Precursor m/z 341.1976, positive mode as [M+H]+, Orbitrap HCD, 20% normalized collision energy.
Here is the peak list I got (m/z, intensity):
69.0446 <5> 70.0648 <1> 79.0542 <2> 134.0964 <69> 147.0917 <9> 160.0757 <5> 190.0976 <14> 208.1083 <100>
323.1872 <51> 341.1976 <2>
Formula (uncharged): C19H24N4O2. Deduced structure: C1C(Cn2cccn2)CC(NC(=O)N2CCCc3ccccc32)C1O.
